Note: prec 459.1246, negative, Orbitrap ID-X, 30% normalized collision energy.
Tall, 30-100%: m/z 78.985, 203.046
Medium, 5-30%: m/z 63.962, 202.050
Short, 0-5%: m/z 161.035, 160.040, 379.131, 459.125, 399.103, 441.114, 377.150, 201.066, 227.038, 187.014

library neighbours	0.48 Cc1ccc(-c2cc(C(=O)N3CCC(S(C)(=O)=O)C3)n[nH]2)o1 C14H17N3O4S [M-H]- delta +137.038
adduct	[M-H]-
candidate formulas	C12H25FN8O6S2 (-0.8 ppm), C24H13FN10 (+2.2 ppm), C22H24N2O7S (+3.2 ppm); 167 CHNOPSFCl formulas within 5 ppm
formula	C22H24N2O7S
precursor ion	C22H23N2O7S-
fragments	379.131 C21H19N2O5-
rdbe	12
class	Organoheterocyclic compounds > Isoindoles and derivatives > Isoindolines
smiles	CCOc1cc(C(CS(C)(=O)=O)N2C(=O)c3cccc(NC(C)=O)c3C2=O)ccc1OC
name	Apremilast
